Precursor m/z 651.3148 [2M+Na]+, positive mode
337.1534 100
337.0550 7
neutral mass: 314.1630
formula: C18H22N2O3
fragments: 337.1534 C18H22N2NaO3+
instrument: Bruker timsTOF Pro 2
collision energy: 20 eV
ccs: 238.7
